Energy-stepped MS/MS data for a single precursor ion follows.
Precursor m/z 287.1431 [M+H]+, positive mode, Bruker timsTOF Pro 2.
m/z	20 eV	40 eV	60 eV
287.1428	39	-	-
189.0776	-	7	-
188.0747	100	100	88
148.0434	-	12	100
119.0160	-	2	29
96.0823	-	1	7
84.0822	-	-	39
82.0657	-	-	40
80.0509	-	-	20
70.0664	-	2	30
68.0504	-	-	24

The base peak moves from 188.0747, C8H14NO2S+, at the lowest energy to 148.0434, C5H10NO2S+, at the highest.
FRAGMENTS	188.0747 C8H14NO2S+; 148.0434 C5H10NO2S+; 119.0160 C4H7O2S+; 84.0822 C5H10N+; 82.0657 C5H8N+; 80.0509 C5H6N+; 70.0664 C4H8N+; 68.0504 C4H6N+
FORMULA	C13H22N2O3S
SMILES	C=CCN(CC(=O)N1CCCC1)C1CCS(=O)(=O)C1
NAME	3-{[2-oxo-2-(pyrrolidin-1-yl)ethyl](prop-2-en-1-yl)amino}-1lambda6-thiolane-1,1-dione
